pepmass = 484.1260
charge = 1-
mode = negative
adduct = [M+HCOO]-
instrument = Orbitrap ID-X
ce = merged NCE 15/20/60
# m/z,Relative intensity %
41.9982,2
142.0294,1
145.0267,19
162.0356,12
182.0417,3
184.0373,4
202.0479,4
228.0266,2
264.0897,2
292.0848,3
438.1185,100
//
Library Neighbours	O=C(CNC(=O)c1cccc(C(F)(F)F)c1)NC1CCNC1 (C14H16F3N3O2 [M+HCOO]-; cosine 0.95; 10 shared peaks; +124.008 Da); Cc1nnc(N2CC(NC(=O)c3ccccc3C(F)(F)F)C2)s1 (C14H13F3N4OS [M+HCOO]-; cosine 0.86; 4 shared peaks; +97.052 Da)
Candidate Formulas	C21H21ClF3N3O2 (+0.8 ppm), C18H22ClF4N3O3 (-1.8 ppm), C18H25Cl2F6N (+2.2 ppm), C11H28Cl2N7O5P (+2.6 ppm), C16H30Cl2F2NO4P (+4.6 ppm); 118 CHNOPSFCl formulas within 5 ppm
Formula	C21H21ClF3N3O2
Fragments	438.1185 C21H20ClF3N3O2-; 184.0373 C9H5F3N-; 182.0417 C9H6F2NO-; 162.0356 C9H5FNO-; 145.0267 C7H4F3-
Neutral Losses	CH2O2 (formic acid from the adduct) to 438.1185
Name	CCR2 antagonist 4
Smiles	C(NC(=O)c1cccc(C(F)(F)F)c1)C(=O)NC1CCN(Cc2ccc(Cl)cc2)C1
